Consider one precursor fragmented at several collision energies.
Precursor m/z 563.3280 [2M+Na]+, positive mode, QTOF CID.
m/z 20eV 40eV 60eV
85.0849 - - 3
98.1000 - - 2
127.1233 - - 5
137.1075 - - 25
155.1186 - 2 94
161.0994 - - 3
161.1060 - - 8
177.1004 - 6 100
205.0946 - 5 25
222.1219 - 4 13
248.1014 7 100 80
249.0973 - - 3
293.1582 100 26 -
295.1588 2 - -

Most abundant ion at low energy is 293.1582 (C12H22N4NaO3+); at high energy it is 177.1004 (C8H14N2NaO+).
1. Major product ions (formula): 293.1582 C12H22N4NaO3+; 248.1014 C10H15N3NaO3+; 222.1219 C9H17N3NaO2+; 205.0946 C9H14N2NaO2+; 177.1004 C8H14N2NaO+; 155.1186 C8H15N2O+; 137.1075 C8H13N2+
2. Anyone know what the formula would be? C12H22N4O3
3. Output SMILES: CCNC(=O)NC(=O)CN(C)C1CCCCNC1=O
